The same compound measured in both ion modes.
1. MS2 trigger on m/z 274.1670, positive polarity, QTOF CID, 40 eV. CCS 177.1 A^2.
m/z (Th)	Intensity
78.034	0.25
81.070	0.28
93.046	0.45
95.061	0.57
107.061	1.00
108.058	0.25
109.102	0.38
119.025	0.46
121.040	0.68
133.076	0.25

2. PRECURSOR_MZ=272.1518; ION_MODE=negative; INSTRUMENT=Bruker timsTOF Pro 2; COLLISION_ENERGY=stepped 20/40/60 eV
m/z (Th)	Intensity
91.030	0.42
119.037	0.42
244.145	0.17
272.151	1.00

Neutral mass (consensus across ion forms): 273.1597 from 274.1670 as [M+H]+; 273.1591 from 272.1518 as [M-H]-
Formula: C14H19N5O
Fragments: from the [M-H]- precursor, 119.037 C5H3N4-
Smiles: CC1(C)CCC(NC(=O)c2ccc3nnnn3c2)CC1
Name: N-(4,4-dimethylcyclohexyl)-[1,2,3,4]tetrazolo[1,5-a]pyridine-6-carboxamide
